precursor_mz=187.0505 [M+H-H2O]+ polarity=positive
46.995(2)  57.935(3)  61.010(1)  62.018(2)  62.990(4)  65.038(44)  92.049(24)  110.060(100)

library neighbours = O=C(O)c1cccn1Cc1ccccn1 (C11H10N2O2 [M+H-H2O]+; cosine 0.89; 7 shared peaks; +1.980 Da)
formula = C10H8N2O3
smiles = Cc1ccn2c(=O)c(C(=O)O)cnc2c1
instrument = Orbitrap ID-X
collision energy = NCE 60
